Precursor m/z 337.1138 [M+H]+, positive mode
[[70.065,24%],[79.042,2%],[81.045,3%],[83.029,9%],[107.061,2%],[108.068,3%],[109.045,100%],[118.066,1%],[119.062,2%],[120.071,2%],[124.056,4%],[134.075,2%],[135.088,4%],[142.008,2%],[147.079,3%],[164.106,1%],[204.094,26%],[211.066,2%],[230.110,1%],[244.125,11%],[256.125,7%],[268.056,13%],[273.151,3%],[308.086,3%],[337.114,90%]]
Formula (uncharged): C15H17FN4O2S. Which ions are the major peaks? 308.086 C14H15FN3O2S+, 268.056 C11H11FN3O2S+, 109.045 C7H6F+, 108.068 C6H8N2+, 70.065 C4H8N+. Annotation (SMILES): O=S(=O)(Cc1cccc(F)c1)Nc1ccc(C2CCCN2)nn1. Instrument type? Bruker timsTOF Pro 2. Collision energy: 20/40/60 eV combined. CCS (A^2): 173.3.
